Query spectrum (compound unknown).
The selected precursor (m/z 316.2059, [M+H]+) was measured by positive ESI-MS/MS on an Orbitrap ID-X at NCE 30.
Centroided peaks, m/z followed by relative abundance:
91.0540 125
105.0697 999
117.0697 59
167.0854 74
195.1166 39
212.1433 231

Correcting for [M+H]+, the parent compound comes out at 316.2059 - 1.0073 = 315.1986 Da.
Only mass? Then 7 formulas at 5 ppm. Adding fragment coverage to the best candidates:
C23H25N -0.2 ppm, 100%
C13H23F2N7 +1.0 ppm, 95%
C15H29N3O2S +1.8 ppm, 74%
C10H24F3N7O -2.6 ppm, 18%
C20H26FNO -3.9 ppm, 100%
Tied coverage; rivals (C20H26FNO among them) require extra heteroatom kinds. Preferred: C23H25N, -0.2 ppm, RDBE 12.
Going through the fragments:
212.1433 C15H18N+, loss of C8H8
195.1166 C15H15+, loss of C8H11N
167.0854 C13H11+, loss of C10H15N
117.0697 C9H9+, loss of C14H17N
105.0697 C8H9+, loss of C15H17N
91.0540 C7H7+, loss of C16H19N; benzyl/tropylium
Possible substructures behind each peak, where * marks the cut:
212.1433 *NCCC(c1ccccc1)c1ccccc1
195.1166 *CCC(c1ccccc1)c1ccccc1
167.0854 *C(c1ccccc1)c1ccccc1
105.0697 *C(C)c1ccccc1
The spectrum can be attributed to fendiline, C23H25N, CC(NCCC(c1ccccc1)c1ccccc1)c1ccccc1.
